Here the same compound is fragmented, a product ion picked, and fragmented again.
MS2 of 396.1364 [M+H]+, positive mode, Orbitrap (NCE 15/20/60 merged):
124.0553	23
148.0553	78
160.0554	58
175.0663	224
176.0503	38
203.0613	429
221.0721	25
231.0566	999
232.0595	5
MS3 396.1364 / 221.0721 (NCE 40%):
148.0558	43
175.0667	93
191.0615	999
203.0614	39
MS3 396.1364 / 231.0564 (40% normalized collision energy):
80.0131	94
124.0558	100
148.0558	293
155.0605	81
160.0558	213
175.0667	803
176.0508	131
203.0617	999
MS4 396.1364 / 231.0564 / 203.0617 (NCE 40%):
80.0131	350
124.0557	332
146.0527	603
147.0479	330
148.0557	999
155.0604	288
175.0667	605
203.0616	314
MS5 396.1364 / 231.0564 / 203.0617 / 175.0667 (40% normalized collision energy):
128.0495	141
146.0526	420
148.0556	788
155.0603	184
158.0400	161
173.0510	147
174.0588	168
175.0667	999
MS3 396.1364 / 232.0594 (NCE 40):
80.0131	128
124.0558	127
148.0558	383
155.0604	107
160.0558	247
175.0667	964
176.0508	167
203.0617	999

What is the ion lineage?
C21H19FN3O4+, minus C9H11NO2 gives C12H8FN2O2+, minus CO gives C11H8FN2O+, minus CO gives C10H8FN2+
- What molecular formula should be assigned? C21H18FN3O4
- Predicted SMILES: O=C(Cn1nc(-c2ccccc2F)ccc1=O)NC(Cc1ccccc1)C(=O)O
